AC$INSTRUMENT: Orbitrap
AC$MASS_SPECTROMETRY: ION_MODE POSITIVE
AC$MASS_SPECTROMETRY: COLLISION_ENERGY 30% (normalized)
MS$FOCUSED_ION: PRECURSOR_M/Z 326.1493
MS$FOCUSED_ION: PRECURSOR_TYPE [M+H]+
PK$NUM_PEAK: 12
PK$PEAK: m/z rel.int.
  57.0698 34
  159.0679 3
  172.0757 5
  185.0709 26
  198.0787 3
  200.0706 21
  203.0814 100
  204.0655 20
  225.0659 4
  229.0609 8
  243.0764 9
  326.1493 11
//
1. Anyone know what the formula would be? C18H19N3O3
2. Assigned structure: COc1ccc2nccc(C(=O)Nc3cc(C(C)(C)C)no3)c2c1
